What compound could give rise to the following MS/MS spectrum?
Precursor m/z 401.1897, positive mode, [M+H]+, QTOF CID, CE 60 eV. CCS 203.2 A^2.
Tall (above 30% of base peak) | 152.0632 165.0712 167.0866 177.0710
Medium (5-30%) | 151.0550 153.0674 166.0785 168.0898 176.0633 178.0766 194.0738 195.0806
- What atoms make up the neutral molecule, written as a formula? C22H28N2O3S
- Name: N-[(2-methanesulfonamidocyclohexyl)methyl]-2-(naphthalen-2-yl)cyclopropane-1-carboxamide
- Deduced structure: CS(=O)(=O)NC1CCCCC1CNC(=O)C1CC1c1ccc2ccccc2c1
